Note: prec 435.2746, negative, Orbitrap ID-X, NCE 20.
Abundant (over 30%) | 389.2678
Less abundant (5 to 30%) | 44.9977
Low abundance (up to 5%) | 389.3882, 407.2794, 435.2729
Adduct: [M+HCOO]-
Formula: C24H38O4
Class: Steroids and steroid derivatives / Bile acids, alcohols and derivatives
Name: 3a,7k-chenodeoxy-cholic-acid
Smiles: CC(CCC(=O)O)C1CCC2C3C(=O)CC4CC(O)CCC4(C)C3CCC12C
